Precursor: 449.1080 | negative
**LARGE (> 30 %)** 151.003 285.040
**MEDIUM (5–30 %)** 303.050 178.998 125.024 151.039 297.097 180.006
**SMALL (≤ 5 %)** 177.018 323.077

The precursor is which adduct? [M-H]-. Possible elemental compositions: C13H26N2O13S (-0.6 ppm), C16H16F2N10O2S (+1.4 ppm), C21H22O11 (-2.1 ppm); 165 CHNOPSFCl formulas within 5 ppm. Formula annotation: C21H22O11. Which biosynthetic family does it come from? Shikimates and Phenylpropanoids / Flavonoids. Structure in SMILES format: CC1OC(OC2C(=O)c3c(O)cc(O)cc3OC2c2ccc(O)c(O)c2)C(O)C(O)C1O. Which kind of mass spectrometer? Orbitrap ID-X. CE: NCE 30%.
